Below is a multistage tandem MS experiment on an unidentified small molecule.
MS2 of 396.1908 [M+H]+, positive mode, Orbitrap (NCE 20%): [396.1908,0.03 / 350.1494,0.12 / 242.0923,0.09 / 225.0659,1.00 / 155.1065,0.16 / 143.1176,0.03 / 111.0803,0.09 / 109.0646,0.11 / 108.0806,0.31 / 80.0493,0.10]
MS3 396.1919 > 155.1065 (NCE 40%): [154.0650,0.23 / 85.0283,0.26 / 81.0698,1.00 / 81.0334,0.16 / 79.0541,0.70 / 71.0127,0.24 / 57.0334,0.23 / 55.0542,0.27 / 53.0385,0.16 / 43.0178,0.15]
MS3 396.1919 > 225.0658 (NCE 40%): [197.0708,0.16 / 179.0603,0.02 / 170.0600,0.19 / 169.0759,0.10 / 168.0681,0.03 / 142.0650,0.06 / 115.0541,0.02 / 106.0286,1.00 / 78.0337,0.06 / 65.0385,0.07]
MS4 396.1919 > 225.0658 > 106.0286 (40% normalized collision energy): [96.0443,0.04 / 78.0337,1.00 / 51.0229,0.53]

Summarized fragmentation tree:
C22H26N3O4+ -(C13H11N3O2)-> C9H15O2+
C22H26N3O4+ -(C9H17NO2)-> C13H9N2O2+ -(C7H5NO)-> C6H4NO+
Which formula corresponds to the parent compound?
C22H25N3O4
Putative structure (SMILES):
CCOC1CC(NC(=O)c2cccc(NC(=O)c3cccnc3)c2)C12CCCO2
